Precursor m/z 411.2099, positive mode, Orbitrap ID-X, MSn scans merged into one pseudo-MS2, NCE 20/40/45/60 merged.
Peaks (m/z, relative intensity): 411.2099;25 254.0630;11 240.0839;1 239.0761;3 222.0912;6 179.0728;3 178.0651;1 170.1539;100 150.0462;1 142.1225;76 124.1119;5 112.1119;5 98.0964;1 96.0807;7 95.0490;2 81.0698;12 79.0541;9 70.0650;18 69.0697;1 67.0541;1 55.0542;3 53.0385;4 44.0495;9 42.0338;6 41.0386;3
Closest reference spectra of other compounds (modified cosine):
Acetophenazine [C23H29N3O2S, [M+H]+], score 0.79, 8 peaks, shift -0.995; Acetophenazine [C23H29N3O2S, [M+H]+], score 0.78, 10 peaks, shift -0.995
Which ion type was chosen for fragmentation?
[M+H]+
How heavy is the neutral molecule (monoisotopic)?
410.2028
MolecularFormula:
C24H30N2O2S
Report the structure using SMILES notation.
CC(=O)c1ccc2c(c1)N(CCCN1CCC(CCO)CC1)c1ccccc1S2
What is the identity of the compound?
Piperacetazine
